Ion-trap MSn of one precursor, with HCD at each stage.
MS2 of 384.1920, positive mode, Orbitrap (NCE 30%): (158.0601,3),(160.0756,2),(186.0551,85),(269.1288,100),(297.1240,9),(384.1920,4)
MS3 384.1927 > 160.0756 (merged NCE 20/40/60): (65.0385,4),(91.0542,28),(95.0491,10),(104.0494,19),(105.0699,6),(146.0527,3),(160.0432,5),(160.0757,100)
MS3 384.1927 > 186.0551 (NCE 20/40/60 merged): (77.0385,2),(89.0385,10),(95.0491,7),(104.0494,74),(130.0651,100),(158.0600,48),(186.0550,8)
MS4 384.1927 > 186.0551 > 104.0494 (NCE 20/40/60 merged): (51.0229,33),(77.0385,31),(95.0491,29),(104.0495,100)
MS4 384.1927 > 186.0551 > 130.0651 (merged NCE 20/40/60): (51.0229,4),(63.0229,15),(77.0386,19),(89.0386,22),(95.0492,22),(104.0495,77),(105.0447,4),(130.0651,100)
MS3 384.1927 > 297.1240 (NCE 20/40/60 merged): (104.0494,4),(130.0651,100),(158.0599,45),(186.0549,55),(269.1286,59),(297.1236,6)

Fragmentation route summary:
C21H26N3O4+ -(C11H16N2O3)-> C10H10NO+
C21H26N3O4+ -(C10H18N2O2)-> C11H8NO2+ -(C4H2O2)-> C7H6N+
C21H26N3O4+ -(C10H18N2O2)-> C11H8NO2+ -(C2O2)-> C9H8N+
C21H26N3O4+ -(C4H9NO)-> C17H17N2O3+
Q: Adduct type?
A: [M+H]+
Q: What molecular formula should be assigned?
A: C21H25N3O4
Q: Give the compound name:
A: 4-[1-(4-methyl-2-phenyl-1,3-oxazole-5-carbonyl)piperidine-2-carbonyl]morpholine
Q: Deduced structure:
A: Cc1nc(-c2ccccc2)oc1C(=O)N1CCCCC1C(=O)N1CCOCC1
